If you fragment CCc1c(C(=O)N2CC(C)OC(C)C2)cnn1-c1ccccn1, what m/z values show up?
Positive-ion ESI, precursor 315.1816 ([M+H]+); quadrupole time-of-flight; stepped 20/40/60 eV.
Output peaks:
high (> 30 %) at m/z 200.083.
mid (5–30 %) at m/z 315.182; 145.077; 172.088; 78.035.
low (≤ 5 %) at m/z 155.061; 157.065; 131.061; 173.072; 144.078.
Collision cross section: 175.3
